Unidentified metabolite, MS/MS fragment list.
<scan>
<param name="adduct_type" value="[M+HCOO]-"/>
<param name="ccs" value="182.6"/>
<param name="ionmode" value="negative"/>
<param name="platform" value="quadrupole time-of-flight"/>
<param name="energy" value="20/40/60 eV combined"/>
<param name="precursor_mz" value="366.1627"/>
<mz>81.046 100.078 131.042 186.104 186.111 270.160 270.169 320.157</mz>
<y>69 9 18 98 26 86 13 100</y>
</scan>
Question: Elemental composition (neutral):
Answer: C17H21F2N3O
Question: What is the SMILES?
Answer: CCCCC(=O)NC(Cc1nccn1C(F)F)c1ccccc1
Question: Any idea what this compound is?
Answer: N-{2-[1-(difluoromethyl)-1H-imidazol-2-yl]-1-phenylethyl}pentanamide
